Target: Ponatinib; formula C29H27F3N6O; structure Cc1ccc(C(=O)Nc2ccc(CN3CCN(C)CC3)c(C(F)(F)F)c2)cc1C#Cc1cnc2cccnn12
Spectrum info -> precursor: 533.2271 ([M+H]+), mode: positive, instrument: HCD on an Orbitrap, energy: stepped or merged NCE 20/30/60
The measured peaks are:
99.091 [4] [C5H11N2+]
101.107 [47] [C5H13N2+]
205.076 [11]
231.080 [15]
232.087 [32] [C15H10N3+]
250.098 [9]
260.082 [100] [C16H10N3O+]
533.228 [4] [C29H28F3N6O+]
